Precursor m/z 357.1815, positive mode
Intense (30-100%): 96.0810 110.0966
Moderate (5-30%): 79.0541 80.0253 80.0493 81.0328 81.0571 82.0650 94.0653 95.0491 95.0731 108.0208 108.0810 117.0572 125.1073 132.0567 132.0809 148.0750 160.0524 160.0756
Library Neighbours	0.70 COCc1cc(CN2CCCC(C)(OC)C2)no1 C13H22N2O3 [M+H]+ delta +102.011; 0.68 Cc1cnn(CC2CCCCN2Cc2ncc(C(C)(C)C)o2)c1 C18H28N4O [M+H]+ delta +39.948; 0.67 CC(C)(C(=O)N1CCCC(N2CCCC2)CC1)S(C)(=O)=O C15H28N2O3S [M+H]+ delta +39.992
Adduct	[M+H]+
Formula	C20H24N2O4
Groups	amide; methoxy; tertiary amine; benzene ring; pyrrolidine; furan
Smiles	COc1ccccc1OCc1ccc(C(=O)N2CC3CCN(C)C3C2)o1
Name	rac-(3aR,6aR)-5-{5-[(2-methoxyphenoxy)methyl]furan-2-carbonyl}-1-methyl-octahydropyrrolo[3,4-b]pyrrole
Instrument	Bruker timsTOF Pro 2
Collision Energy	60 eV
Ccs	179.5
